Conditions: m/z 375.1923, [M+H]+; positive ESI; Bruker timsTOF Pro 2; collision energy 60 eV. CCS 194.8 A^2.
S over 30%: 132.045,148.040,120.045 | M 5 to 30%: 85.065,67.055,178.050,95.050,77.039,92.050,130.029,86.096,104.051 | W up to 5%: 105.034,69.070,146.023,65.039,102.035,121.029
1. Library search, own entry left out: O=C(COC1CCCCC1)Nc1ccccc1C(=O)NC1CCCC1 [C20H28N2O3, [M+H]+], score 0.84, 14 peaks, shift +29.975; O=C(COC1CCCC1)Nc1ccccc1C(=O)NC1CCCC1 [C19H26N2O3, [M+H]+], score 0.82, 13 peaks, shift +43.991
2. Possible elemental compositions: C20H26N2O5 (+2.3 ppm), C18H23FN6O2 (-4.4 ppm), C13H29ClF2N6S (+5.1 ppm); 73 CHNOPSFCl formulas within 10 ppm
3. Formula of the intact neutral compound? C20H26N2O5
4. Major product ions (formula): 178.050 C9H8NO3+; 148.040 C8H6NO2+; 132.045 C8H6NO+; 120.045 C7H6NO+; 95.050 C6H7O+; 85.065 C5H9O+; 77.039 C6H5+; 67.055 C5H7+
5. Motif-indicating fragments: 77.039 = phenyl
6. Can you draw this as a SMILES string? C1CCC(O)(C(=O)OCC(=O)Nc2ccccc2C(=O)NC2CCCC2)C1
